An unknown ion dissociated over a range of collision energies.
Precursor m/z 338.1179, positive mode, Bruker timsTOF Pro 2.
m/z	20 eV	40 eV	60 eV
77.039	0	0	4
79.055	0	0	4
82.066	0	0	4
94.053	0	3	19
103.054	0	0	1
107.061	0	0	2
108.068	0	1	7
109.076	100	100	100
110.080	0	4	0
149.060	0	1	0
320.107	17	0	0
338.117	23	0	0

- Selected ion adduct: [M+H]+
- Which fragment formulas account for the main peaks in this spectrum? 320.107 C15H18N3O3S+; 109.076 C6H9N2+; 94.053 C5H6N2+
- What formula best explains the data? C15H19N3O4S
- Resolved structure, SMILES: [nH]1nc(CC)cc1CNS(=O)(=O)c1cc(C(=O)O)cc(C)c1C
- Exam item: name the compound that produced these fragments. 3-{[(3-ethyl-1H-pyrazol-5-yl)methyl]sulfamoyl}-4,5-dimethylbenzoic acid
